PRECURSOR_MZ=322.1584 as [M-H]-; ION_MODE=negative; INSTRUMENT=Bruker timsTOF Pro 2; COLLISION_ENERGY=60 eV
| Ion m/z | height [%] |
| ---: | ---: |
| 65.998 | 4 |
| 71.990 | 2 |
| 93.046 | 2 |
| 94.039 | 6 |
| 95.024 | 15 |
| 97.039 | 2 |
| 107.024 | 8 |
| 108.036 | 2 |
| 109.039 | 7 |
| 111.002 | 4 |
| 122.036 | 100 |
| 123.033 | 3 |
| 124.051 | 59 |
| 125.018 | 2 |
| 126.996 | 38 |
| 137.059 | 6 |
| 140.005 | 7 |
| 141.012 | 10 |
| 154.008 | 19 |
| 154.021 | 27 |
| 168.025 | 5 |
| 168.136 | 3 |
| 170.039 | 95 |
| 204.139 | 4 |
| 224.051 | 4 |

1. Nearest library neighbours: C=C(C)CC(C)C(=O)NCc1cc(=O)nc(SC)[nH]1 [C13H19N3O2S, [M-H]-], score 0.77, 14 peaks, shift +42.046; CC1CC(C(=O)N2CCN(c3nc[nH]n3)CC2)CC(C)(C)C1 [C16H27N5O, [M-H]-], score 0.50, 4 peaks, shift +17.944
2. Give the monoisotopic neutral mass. 323.1667
3. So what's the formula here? C16H25N3O2S
4. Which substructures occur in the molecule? amide, thioether, pyrimidine
5. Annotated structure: CSc1nc(=O)cc(CNC(=O)C2CC(C)CC(C)(C)C2)[nH]1
6. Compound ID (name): 3,3,5-trimethyl-N-{[2-(methylsulfanyl)-6-oxo-3,6-dihydropyrimidin-4-yl]methyl}cyclohexane-1-carboxamide
